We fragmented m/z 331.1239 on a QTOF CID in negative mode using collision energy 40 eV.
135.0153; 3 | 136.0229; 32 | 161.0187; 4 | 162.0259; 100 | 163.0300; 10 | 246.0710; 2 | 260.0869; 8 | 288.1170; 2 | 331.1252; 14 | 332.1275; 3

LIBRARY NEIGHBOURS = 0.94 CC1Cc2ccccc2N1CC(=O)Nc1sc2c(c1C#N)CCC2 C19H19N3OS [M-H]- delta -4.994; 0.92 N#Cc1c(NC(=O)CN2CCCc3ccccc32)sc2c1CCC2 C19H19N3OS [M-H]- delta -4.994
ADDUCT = [M-H]-
CANDIDATE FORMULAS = C16H17F5N2 (0.0 ppm), C11H23F3N4S2 (-1.3 ppm), C16H20N4O2S (+1.4 ppm), C13H18F6N2O (-3.5 ppm), C13H22Cl2N6 (+8.7 ppm); 63 CHNOPSFCl formulas within 10 ppm
FORMULA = C16H20N4O2S
FRAGMENTS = 260.0869 C13H14N3OS-, 162.0259 C8H6N2S-, 161.0187 C8H5N2S-, 136.0229 C7H6NS-
NAME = 1-[1-({3-cyano-4H,5H,6H-cyclopenta[b]thiophen-2-yl}carbamoyl)ethyl]pyrrolidine-3-carboxamide
SMILES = C1Cc2sc(NC(=O)C(C)N3CCC(C(N)=O)C3)c(C#N)c2C1
